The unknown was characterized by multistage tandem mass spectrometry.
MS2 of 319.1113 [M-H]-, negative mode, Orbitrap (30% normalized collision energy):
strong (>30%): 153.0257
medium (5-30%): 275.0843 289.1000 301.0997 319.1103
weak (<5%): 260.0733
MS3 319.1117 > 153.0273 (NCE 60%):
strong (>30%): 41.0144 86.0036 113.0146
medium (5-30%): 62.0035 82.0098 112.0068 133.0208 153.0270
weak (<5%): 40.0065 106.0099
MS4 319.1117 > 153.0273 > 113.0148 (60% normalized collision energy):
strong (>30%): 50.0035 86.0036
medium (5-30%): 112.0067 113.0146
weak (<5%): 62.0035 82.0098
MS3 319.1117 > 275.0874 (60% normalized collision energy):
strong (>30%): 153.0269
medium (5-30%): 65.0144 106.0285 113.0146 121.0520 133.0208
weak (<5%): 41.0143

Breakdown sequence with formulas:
C14H13F2N6O- -(C2H4O)-> C12H9F2N6-
FORMULA: C14H14F2N6O
SMILES: c12cnn(C)c1nc(Nc1ccc(F)c(F)c1)nc2NCCO
